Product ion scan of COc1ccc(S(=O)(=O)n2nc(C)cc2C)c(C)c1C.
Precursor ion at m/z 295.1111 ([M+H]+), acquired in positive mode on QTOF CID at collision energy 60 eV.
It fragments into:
{"ms2": {"91.055": [1000, "C7H7+"],"77.040": [926, "C6H5+"],"79.056": 501,"103.055": [407, "C8H7+"],"105.071": [402, "C8H9+"],"105.035": 373,"115.055": [189, "C9H7+"],"120.058": [155, "C8H8O+"]}}
